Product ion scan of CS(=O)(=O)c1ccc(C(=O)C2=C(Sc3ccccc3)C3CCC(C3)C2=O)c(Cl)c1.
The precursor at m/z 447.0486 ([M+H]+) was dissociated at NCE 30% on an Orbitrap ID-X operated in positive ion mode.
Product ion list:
447.0492 → 6 C22H20ClO4S2+
411.0728 → 9 C22H19O4S2+
378.0923 → 3
350.0617 → 2
257.0630 → 100 C15H13O2S+
251.0375 → 6
229.0318 → 8 C13H9O2S+
201.0317 → 5
